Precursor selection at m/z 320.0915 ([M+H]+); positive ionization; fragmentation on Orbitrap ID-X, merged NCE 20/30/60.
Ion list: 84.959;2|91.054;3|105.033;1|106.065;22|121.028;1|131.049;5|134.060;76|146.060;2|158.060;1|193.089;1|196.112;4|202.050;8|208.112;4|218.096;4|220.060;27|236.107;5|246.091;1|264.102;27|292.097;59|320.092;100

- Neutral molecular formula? C19H13NO4
- Identify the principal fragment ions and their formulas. 292.097 C18H14NO3+; 202.050 C11H8NO3+
- List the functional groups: benzene ring, pyridine
- Annotation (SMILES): Cn1c(=O)c2c(O)c(-c3ccccc3)c(=O)oc2c2ccccc21
